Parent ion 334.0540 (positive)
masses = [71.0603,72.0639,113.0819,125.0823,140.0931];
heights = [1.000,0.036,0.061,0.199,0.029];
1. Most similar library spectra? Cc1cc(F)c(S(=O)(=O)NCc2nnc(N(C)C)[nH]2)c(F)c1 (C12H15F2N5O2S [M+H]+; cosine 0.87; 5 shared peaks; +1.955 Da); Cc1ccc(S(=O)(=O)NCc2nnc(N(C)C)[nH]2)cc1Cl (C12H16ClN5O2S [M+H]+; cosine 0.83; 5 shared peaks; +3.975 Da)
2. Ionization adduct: [M+H]+
3. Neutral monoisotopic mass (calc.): 333.0463
4. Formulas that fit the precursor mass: C11H13ClFN5O2S (+1.4 ppm), C10H18Cl2FN3O2S (-4.1 ppm), C11H7F4N5O3 (-5.3 ppm), C14H11F4NO2S (+6.2 ppm), C10H11N3O10 (+6.8 ppm); 86 CHNOPSFCl formulas within 10 ppm
5. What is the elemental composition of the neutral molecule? C11H13ClFN5O2S
6. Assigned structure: CN(C)c1nnc(CNS(=O)(=O)c2cc(Cl)ccc2F)[nH]1
7. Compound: 5-chloro-N-{[5-(dimethylamino)-4H-1,2,4-triazol-3-yl]methyl}-2-fluorobenzene-1-sulfonamide
8. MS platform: Bruker timsTOF Pro 2
9. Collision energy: 60 eV
10. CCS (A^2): 172.5
